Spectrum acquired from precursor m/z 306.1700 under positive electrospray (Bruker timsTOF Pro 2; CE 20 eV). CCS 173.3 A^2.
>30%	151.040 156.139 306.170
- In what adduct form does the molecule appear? [M+H]+
- Neutral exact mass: 305.1627
- Possible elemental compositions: C17H23NO4 (+0.1 ppm), C10H23N7O2S (-2.2 ppm), C14H24FNO5 (-3.7 ppm), C10H20F5N5 (-3.8 ppm), C15H20FN5O (-8.1 ppm); 17 CHNOPSFCl formulas within 10 ppm
- Elemental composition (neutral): C17H23NO4
- Annotated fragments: 156.139 C9H18NO+; 151.040 C8H7O3+
- SMILES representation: COc1cccc(O)c1C(=O)N1CCC(C2CCOC2)CC1
